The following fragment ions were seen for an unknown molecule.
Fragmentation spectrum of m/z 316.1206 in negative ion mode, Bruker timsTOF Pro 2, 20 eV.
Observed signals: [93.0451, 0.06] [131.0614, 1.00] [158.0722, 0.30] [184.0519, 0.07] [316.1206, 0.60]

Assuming [M-H]-, what neutral mass results? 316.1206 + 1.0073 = 317.1279 Da.
Against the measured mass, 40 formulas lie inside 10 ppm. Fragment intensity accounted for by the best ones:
C10H17ClFN9 -0.2 ppm, 100%
C18H15N5O +0.7 ppm, 100%
C15H16FN5O2 -2.9 ppm, 100%
C16H20N3O2P -4.5 ppm, 100%
C13H15F4N5 +4.8 ppm, 100%
On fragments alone C18H15N5O and C13H15F4N5 are a draw. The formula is C18H15N5O (+0.7 ppm, RDBE 14).
MS2 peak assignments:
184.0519 C10H6N3O-, loss of C8H8N2
158.0722 C9H8N3-, loss of C9H6N2O
131.0614 C8H7N2-, loss of C10H7N3O
93.0451 C5H5N2-, loss of C13H9N3O
The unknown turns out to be N-(3-cyano-2-methylphenyl)-5-methyl-1-(pyridin-2-yl)-1H-pyrazole-4-carboxamide; its formula is C18H15N5O and its SMILES is Cc1c(C#N)cccc1NC(=O)c1cnn(-c2ccccn2)c1C.
